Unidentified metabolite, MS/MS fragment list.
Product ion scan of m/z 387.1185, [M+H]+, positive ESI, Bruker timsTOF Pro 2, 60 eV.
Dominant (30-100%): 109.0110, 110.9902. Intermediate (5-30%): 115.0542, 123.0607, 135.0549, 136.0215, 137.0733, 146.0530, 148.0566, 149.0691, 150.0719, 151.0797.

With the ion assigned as [M+H]+, the free molecule has mass 387.1185 - 1.0073 = 386.1112.
Formula: C20H19FN2O3S, +3.1 ppm, RDBE 12 (one of 157 candidates at 10 ppm).
Which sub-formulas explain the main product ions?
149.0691 C8H9N2O+, loss of C12H11FO2S
148.0566 C9H7FN+, loss of C11H13NO3S
146.0530 C10H7F+, loss of C10H13N2O3S
136.0215 C7H6NS+, loss of C13H14FNO3
135.0549 C7H7N2O+, loss of C13H13FO2S
123.0607 C8H8F+, loss of C12H12N2O3S
115.0542 C9H7+, loss of C11H13FN2O3S
For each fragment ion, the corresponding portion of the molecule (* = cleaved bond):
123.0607 *C(*)c1ccc(F)c(C)c1
Compound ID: 1-[2-(4-fluoro-3-methylphenyl)morpholin-4-yl]-2-[2-(thiophen-2-yl)-1,3-oxazol-4-yl]ethan-1-one; molecular formula C20H19FN2O3S; SMILES Cc1cc(C2CN(C(=O)Cc3coc(-c4cccs4)n3)CCO2)ccc1F
